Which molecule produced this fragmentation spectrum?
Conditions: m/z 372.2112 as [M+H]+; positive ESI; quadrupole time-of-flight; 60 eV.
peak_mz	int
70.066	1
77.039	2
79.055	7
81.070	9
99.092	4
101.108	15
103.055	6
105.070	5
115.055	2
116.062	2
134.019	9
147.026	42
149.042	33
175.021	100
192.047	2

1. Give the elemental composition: C21H29N3OS
2. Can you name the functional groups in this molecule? amide, tertiary amine, benzene ring, piperazine, thiophene
3. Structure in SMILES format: Cc1cccc2cc(C(=O)NC3CCC(N4CCN(C)CC4)CC3)sc12
